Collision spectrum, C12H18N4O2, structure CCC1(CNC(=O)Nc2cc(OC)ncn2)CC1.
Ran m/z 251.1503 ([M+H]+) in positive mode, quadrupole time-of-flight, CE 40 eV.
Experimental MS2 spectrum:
strong (>30%): 126.067 152.046 85.040 111.020
medium (5-30%): 99.057
weak (<5%): 68.013 169.073
